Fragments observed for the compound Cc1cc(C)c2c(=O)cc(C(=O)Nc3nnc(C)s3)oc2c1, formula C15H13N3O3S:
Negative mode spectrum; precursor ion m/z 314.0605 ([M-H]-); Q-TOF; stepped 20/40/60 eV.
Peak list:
strong (>30%): 314.061 [C15H12N3O3S-] 241.062 173.061 [C11H9O2-]
weak (<5%): 172.053 171.044 [C11H7O2-] 129.071 [C10H9-]
Ion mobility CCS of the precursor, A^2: 178.8
